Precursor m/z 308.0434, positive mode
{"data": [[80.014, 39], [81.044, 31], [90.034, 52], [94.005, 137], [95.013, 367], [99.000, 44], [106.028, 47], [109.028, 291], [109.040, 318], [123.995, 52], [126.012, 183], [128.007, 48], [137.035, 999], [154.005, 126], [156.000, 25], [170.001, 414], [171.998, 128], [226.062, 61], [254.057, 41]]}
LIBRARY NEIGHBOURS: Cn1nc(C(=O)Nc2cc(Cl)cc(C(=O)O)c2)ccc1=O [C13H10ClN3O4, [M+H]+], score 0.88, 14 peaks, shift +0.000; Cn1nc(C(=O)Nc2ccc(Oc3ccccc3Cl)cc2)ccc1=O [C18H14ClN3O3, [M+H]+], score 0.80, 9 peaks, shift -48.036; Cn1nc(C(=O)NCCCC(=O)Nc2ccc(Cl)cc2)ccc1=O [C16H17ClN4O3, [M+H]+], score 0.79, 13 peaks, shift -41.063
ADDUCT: [M+H]+
NEUTRAL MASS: 307.0360
FORMULA: C13H10ClN3O4
FRAGMENTS: 170.001 C7H5ClNO2+, 154.005 C7H5ClNO+, 137.035 C6H5N2O2+, 126.012 C6H5ClN+, 109.040 C5H5N2O+
SMILES: Cn1nc(C(=O)Nc2cc(C(=O)O)ccc2Cl)ccc1=O
INSTRUMENT: Bruker timsTOF Pro 2
COLLISION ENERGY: 40 eV
CCS: 175.5
